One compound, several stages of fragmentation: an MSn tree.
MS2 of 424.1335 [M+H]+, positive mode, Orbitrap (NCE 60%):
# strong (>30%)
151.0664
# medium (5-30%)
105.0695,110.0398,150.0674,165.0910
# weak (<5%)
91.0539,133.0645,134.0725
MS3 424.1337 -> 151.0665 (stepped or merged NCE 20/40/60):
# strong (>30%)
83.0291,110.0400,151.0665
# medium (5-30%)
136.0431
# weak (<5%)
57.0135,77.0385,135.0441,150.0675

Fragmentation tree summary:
C19H23FN3O5S+ -(C11H15NO5S)-> C8H8FN2+
Question: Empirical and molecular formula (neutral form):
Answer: C19H22FN3O5S
Question: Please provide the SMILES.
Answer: COc1ccc(CCNC(=O)CN2c3cc(F)ccc3N(C)S2(=O)=O)cc1OC
